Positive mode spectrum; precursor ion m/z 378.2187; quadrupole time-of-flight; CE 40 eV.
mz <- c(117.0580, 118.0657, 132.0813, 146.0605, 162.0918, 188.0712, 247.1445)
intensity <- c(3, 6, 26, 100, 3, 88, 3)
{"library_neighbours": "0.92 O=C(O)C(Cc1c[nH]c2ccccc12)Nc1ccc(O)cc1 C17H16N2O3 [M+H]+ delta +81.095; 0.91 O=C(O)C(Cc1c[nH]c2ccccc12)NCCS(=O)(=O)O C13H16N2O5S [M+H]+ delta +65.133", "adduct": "[M+H]+", "neutral_mass": "377.2103", "candidate_formulas": "C23H27N3O2 (+2.9 ppm), C17H29F2N3O4 (-3.2 ppm), C18H33FNO4P (-4.5 ppm), C19H33ClFNO3 (-5.0 ppm); 42 CHNOPSFCl formulas within 10 ppm", "formula": "C23H27N3O2", "fragments": "188.0712 C11H10NO2+, 146.0605 C9H8NO+, 132.0813 C9H10N+", "smiles": "CC(=O)N1CCc2cc(C(=O)N(C(C)C)C3CCCc4cccnc43)ccc21"}
